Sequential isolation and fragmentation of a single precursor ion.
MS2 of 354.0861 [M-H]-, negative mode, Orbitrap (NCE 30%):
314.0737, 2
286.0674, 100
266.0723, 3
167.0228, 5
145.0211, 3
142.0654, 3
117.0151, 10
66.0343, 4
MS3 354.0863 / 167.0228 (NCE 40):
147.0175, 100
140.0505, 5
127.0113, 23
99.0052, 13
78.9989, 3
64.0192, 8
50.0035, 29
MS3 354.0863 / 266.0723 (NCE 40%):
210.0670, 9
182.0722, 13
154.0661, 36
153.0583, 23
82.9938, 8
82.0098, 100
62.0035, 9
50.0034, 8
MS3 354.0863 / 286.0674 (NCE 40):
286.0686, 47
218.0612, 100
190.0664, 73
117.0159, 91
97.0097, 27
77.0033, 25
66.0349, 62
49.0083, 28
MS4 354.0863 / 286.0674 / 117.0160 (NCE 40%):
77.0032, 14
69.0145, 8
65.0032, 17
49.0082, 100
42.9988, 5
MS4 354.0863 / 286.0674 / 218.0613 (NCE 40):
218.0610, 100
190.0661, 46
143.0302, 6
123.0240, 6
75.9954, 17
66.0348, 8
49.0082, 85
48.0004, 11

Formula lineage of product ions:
C16H12F4N3O2-, minus C11H9NO2 gives C5H3F4N2-
C16H12F4N3O2-, minus CH3F3O gives C15H9FN3O-
Molecular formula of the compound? C16H13F4N3O2. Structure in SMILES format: O=C(c1ccccc1-n1cccc1)N1N=C(C(F)F)CC1(O)C(F)F.
